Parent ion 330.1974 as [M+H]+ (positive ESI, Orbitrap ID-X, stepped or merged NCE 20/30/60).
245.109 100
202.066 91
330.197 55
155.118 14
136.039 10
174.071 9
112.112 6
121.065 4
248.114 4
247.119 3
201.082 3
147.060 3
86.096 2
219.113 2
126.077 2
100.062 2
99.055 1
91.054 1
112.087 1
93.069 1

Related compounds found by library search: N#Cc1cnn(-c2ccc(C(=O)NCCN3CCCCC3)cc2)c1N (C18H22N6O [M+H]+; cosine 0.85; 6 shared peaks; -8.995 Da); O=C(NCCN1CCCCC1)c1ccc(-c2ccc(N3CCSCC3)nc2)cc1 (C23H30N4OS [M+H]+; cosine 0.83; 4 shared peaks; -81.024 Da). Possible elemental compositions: C19H24FN3O (-0.7 ppm), C11H28FN5O3S (+1.3 ppm), C10H27N5O7 (-2.8 ppm), C14H24F5N3 (+3.3 ppm); 11 CHNOPSFCl formulas within 5 ppm. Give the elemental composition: C19H24FN3O. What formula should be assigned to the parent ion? C19H25FN3O+. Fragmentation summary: 245.109 C14H14FN2O+, 202.066 C12H9FNO+, 155.118 C8H15N2O+. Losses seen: C5H11N (piperidine) to 245.109. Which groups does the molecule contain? amide, tertiary amine, benzene ring, piperidine, aryl fluoride. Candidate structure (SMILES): Cn1cc(-c2ccc(F)cc2)cc1C(=O)NCCN1CCCCC1. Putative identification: 4-(4-FLUOROPHENYL)-1-METHYL-N-[2-(PIPERIDIN-1-YL)ETHYL]-1H-PYRROLE-2-CARBOXAMIDE.
